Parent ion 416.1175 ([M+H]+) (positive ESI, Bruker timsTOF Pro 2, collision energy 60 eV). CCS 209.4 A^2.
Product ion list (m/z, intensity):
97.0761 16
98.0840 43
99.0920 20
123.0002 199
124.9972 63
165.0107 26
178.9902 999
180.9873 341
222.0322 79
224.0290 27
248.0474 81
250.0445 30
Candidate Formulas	C21H19ClFN3O3 (+0.8 ppm), C14H13F4N9O2 (-6.3 ppm), C13H20ClF2N5O6 (+7.7 ppm), C27H17N3S (-9.9 ppm); 202 CHNOPSFCl formulas within 10 ppm
Formula	C21H19ClFN3O3
Precursor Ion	C21H20ClFN3O3+
Groups	amide; tertiary amine; benzene ring; piperazine; furan; aryl fluoride; aryl chloride
Name	2-[4-(5-chloro-1-benzofuran-2-carbonyl)piperazin-1-yl]-N-(3-fluorophenyl)acetamide
Smiles	O=C(CN1CCN(C(=O)c2cc3cc(Cl)ccc3o2)CC1)Nc1cccc(F)c1
